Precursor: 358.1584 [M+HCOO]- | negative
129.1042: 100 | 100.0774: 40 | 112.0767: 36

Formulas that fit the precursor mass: C15H21F2N3O2 (0.0 ppm), C16H25FNO2P (-1.6 ppm), C10H24FN5O3S (+5.8 ppm); 27 CHNOPSFCl formulas within 10 ppm. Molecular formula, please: C15H21F2N3O2. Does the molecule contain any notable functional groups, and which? amide; urea; benzene ring; aryl fluoride. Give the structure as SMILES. CC(C)NC(=O)CCNC(=O)NCCc1cccc(F)c1F. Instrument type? Bruker timsTOF Pro 2. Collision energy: 40 eV. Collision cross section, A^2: 181.1.
